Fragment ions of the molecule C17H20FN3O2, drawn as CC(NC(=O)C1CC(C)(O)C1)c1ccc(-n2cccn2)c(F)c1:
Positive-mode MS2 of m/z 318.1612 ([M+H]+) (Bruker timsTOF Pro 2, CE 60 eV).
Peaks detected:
Medium (5-30%) | 161.0640
Large (>30%) | 101.0391, 115.0548, 135.0611, 142.0657, 148.0565, 162.0715, 189.0831
